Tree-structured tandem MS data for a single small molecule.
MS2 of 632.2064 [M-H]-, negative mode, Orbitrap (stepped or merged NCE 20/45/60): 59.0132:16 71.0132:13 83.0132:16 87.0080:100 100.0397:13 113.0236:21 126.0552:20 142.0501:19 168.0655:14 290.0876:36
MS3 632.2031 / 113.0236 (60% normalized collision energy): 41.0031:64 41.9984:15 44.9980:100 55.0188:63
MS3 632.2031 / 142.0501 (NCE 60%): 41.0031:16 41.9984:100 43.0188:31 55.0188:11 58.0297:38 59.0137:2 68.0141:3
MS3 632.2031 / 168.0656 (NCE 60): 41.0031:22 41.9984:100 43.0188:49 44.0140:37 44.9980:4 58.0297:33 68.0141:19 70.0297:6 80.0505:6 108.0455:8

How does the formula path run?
C23H38NO19-, minus C18H33NO16 gives C5H5O3-
C23H38NO19-, minus C17H30O16 gives C6H8NO3-
C23H38NO19-, minus C15H28O16 gives C8H10NO3-
1. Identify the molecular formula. C23H39NO19
2. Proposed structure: CC(=O)NC1C(O)CC(OC2C(O)C(CO)OC(OC(C(O)CO)C(O)C(O)C=O)C2O)(C(=O)O)OC1C(O)C(O)CO
3. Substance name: 3'-Sialyllactose
